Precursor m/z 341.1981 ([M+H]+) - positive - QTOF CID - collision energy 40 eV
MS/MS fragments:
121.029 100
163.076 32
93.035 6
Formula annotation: C19H24N4O2
Resolved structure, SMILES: CCCOc1ccc(C(=O)N2CCC(Nc3cccnn3)CC2)cc1
Name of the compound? N-[1-(4-propoxybenzoyl)piperidin-4-yl]pyridazin-3-amine
